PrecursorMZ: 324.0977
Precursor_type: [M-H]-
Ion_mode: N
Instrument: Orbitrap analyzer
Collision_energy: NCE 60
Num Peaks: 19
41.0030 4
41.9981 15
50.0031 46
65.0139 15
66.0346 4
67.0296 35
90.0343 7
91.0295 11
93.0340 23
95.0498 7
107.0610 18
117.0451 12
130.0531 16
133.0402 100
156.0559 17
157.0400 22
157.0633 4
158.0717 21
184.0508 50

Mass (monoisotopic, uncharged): 325.1063. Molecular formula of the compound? C17H15N3O4. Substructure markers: 41.9981 = cyanate. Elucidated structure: Cc1ccc(CC(=O)Nc2cccc(-n3ccc(C(=O)O)n3)c2)o1.
